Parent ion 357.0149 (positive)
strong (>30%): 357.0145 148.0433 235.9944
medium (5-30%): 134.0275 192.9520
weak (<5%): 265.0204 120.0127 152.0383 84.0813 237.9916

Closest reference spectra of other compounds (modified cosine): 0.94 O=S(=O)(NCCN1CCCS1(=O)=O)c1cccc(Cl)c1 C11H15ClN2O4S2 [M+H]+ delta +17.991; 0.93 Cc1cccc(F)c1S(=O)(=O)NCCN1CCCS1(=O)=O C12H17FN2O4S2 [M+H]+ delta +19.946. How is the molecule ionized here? [M+H]+. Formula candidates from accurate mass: C11H14ClFN2O4S2 (+2.4 ppm), C14H5ClF4N4O (-3.3 ppm), C8H13Cl2F3N4O2S (-3.4 ppm), C12H10ClF4N2O2P (-8.0 ppm), C15H6ClFN6S (+8.2 ppm); 168 CHNOPSFCl formulas within 10 ppm. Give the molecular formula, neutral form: C11H14ClFN2O4S2. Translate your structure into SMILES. Clc1cccc(S(=O)(=O)NCCN2CCCS2(=O)=O)c1F. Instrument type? Bruker timsTOF Pro 2. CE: 20 eV. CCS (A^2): 172.5.
